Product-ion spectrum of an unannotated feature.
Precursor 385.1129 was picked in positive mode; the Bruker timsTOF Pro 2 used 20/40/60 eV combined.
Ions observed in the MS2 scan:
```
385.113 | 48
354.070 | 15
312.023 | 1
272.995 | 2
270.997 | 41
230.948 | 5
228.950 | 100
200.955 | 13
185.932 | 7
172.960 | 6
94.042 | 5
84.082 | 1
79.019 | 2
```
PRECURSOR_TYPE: [M+H]+. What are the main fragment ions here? 354.070 C16H21BrNO3+, 270.997 C11H12BrO3+, 228.950 C8H6BrO3+, 200.955 C7H6BrO2+, 172.960 C6H6BrO+, 94.042 C6H6O+. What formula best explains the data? C17H25BrN2O3. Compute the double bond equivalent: 6. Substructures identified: amide; methoxy; secondary amine; benzene ring; piperidine; aryl bromide. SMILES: CCCOc1c(Br)cc(C(=O)N2CCCC(NC)C2)cc1OC.
